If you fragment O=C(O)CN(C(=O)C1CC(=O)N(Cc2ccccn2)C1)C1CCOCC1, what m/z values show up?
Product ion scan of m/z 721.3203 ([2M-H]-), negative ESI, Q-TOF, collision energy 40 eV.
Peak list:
[158.0807, 10] / [173.0721, 8] / [196.1010, 3] / [201.0663, 13] / [203.0822, 5] / [316.1653, 16] / [360.1561, 100]
